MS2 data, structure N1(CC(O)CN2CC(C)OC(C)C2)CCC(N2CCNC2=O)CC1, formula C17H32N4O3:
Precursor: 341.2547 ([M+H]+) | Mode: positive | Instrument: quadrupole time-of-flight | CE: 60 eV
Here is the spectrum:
mz,intensity,formula
70.0649,18,C4H8N+
96.0810,18,C6H10N+
110.0964,17,C7H12N+
125.0714,54,C6H9N2O+
128.1074,100,C7H14NO+
139.0870,69,C7H11N2O+
153.1027,21,C8H13N2O+
172.1332,20,C9H18NO2+
